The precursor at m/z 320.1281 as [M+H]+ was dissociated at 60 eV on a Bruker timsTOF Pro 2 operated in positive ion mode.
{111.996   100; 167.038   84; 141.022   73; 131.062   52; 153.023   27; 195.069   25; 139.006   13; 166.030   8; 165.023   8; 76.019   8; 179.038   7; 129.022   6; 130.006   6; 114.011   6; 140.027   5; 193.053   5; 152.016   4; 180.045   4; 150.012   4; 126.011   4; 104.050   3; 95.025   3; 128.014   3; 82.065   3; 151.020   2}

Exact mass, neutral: 319.1200. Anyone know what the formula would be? C15H18ClN5O. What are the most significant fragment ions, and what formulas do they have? 195.069 C10H12ClN2+; 167.038 C8H8ClN2+; 165.023 C8H6ClN2+; 153.023 C7H6ClN2+; 141.022 C6H6ClN2+; 139.006 C6H4ClN2+; 111.996 C5H3ClN+; 76.019 C5H2N+. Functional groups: amide, pyridine, piperidine, pyrazole, aryl chloride. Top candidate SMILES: CNC(=O)c1ccn(C2CCCN(c3ccc(Cl)cn3)C2)n1.
